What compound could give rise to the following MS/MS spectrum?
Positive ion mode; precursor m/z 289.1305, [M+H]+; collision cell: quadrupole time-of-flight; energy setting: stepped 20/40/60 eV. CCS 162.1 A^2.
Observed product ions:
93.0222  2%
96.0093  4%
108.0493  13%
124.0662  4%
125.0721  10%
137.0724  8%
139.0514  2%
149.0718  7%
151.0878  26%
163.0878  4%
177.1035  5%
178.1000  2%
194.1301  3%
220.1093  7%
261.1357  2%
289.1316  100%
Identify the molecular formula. C14H16N4O3
Give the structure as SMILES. C(=O)(c1ccon1)N1CCN(c2cc(OC)ccn2)CC1
